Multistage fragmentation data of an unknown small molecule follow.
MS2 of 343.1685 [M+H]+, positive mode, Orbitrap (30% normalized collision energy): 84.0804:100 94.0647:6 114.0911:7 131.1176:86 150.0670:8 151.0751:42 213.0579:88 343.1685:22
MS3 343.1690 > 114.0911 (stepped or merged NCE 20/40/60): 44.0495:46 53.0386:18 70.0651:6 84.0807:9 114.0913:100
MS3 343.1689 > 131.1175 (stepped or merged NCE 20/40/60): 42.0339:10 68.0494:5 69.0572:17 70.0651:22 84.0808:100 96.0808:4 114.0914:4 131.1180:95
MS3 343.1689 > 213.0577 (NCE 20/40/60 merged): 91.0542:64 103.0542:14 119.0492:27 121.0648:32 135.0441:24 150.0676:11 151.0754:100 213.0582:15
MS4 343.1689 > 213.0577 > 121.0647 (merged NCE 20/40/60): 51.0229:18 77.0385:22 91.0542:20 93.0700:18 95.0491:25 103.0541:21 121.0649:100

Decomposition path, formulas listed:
C16H27N2O4S+ -(C10H15NO3S)-> C6H12NO+
C16H27N2O4S+ -(C10H12O3S)-> C6H15N2O+
C16H27N2O4S+ -(C6H14N2O)-> C10H13O3S+
Write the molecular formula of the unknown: C16H26N2O4S. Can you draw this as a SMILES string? COc1cc(C(C)NCC2(O)CCN(C)C2)ccc1S(C)(=O)=O.
